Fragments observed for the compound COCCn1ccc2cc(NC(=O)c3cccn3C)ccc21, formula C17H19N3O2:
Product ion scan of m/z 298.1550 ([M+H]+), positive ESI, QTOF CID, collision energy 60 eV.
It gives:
strong (>30%): 108.045
medium (5-30%): 80.050 82.066 117.058 129.057 144.069
weak (<5%): 104.050 143.061
Ion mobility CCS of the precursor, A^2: 174.6
